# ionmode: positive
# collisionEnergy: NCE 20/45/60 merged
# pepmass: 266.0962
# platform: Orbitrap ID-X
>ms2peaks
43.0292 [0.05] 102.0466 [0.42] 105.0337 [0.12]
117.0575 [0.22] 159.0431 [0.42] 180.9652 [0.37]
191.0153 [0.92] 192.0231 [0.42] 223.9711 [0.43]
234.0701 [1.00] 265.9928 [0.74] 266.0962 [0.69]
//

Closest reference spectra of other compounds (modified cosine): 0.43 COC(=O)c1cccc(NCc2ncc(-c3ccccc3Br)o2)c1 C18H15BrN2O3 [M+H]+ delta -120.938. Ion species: [M+H]+. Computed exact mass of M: 265.0885. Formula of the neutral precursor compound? C12H15N3O2S. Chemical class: Benzimidazoles / 2-benzimidazolylcarbamic acid esters. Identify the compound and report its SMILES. CCCSc1ccc2nc(NC(=O)OC)[nH]c2c1. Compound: albendazole.
